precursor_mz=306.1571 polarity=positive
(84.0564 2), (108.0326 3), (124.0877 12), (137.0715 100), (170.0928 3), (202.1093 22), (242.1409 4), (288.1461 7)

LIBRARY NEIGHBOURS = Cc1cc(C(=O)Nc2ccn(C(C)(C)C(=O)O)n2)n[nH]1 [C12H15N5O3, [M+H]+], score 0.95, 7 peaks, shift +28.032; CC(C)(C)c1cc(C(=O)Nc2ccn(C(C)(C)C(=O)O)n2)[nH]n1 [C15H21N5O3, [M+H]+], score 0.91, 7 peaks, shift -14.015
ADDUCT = [M+H]+
FORMULA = C14H19N5O3
NAME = 2-methyl-2-[3-(3-propyl-1H-pyrazole-5-amido)-1H-pyrazol-1-yl]propanoic acid
SMILES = CCCc1cc(C(=O)Nc2ccn(C(C)(C)C(=O)O)n2)[nH]n1
INSTRUMENT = Bruker timsTOF Pro 2
COLLISION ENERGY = 40 eV
CCS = 174.9
